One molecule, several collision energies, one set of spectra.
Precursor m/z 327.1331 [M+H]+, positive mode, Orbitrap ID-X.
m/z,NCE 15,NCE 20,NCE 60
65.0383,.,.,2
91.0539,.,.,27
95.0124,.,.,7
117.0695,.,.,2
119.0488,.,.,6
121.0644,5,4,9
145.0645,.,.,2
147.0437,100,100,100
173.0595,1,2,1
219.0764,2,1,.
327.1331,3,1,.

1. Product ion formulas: 147.0437 C9H7O2+; 91.0539 C7H7+
2. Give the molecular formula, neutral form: C18H18N2O4
3. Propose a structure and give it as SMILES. o1cccc1-c1ccc(CNC(=O)NCc2ccc(OC)cc2)o1
